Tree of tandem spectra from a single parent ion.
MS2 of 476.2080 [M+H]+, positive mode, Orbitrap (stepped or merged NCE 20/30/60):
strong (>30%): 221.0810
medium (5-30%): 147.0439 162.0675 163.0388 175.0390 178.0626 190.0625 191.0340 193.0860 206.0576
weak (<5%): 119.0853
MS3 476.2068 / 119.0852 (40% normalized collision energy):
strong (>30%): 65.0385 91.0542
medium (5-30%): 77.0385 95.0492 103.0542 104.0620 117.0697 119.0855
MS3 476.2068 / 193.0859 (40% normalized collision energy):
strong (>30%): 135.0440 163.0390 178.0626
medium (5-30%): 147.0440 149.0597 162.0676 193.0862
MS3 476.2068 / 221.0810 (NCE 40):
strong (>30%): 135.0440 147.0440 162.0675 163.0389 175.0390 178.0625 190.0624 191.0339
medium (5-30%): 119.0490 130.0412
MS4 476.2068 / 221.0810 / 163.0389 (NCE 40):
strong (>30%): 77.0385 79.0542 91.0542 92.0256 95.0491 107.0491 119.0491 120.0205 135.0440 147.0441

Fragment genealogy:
C28H30NO6+, minus C19H19NO6 gives C9H11+
C28H30NO6+, minus C17H17NO3 gives C11H13O3+
C28H30NO6+, minus C16H17NO2 gives C12H13O4+, minus C3H6O gives C9H7O3+
FORMULA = C28H29NO6
SMILES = COc1cc(C=Cc2ccc(NC(=O)C=Cc3cc(OC)c(OC)c(OC)c3)cc2)cc(OC)c1
NAME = STAT3-IN-1
